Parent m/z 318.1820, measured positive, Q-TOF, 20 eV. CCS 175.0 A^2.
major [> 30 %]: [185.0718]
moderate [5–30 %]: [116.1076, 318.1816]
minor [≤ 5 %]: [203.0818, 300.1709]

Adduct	[M+H]+
Neutral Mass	317.1739
Formula	C17H23N3O3
Precursor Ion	C17H24N3O3+
Fragments	300.1709 C17H22N3O2+, 185.0718 C11H9N2O+, 116.1076 C6H14NO+
Rdbe	8
Smiles	CN(CC(C)(CO)CO)C(=O)c1cn(C)nc1-c1ccccc1
